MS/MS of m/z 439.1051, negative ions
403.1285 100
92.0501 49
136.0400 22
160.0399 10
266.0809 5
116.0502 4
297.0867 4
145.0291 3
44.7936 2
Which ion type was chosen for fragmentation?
[M+Cl]-
Which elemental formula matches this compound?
C23H20N2O5
Name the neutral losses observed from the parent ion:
ClH (hydrogen chloride) to 403.1285
Identify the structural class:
Amino acids, peptides, and analogues
Putative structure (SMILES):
O=C(O)c1ccc(NC(=O)C(Cc2ccc(O)cc2)NC(=O)c2ccccc2)cc1
Library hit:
bentiromide
MS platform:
Orbitrap ID-X
Collision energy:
merged NCE 15/20/60
